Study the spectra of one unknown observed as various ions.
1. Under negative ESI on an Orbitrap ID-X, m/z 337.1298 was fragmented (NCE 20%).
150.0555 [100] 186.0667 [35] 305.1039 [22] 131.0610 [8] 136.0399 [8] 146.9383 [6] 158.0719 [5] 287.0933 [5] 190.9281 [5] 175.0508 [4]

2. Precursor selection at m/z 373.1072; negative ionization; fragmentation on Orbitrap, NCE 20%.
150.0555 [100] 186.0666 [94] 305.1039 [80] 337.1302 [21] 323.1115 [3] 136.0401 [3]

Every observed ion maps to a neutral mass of 338.1371 from 337.1298 as [M-H]-, 338.1378 from 373.1072 as [M+Cl]-.
Question: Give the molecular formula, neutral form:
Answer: C18H18N4O3
Question: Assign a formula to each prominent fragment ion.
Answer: from the [M+Cl]- precursor, 337.1302 C18H17N4O3-; 305.1039 C17H13N4O2-; 186.0666 C10H8N3O-; 150.0555 C8H8NO2-
Question: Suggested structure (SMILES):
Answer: COC(=O)c1ccccc1NC(=O)CNCn1cnc2ccccc21
